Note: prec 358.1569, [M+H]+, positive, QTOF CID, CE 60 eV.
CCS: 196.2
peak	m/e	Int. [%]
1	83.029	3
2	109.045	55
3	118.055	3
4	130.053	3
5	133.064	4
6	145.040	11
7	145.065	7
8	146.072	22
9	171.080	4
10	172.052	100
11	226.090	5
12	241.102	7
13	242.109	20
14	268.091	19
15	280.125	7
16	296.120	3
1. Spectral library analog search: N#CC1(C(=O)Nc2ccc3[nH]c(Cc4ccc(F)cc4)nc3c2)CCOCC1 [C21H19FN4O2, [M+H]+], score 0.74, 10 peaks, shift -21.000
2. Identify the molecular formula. C19H20FN3O3
3. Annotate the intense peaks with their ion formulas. 242.109 C14H13FN3+, 145.040 C8H5N2O+, 109.045 C7H6F+
4. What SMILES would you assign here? COCC(C)(O)C(=O)Nc1ccc2[nH]c(Cc3ccc(F)cc3)nc2c1
